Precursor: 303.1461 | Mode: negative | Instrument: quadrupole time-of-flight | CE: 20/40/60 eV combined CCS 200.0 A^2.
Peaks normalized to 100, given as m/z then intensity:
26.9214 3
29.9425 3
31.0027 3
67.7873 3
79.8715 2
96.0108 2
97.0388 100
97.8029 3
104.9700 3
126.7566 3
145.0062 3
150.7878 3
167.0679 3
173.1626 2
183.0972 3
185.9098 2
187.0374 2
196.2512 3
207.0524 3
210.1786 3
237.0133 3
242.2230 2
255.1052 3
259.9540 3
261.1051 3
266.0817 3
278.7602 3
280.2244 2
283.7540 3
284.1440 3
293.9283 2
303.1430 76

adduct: [M-H]-
formula: C15H20N4O3
smiles: Cc1nonc1CC(=O)NC1C2CN(C(=O)C3(C)CC3)CC21
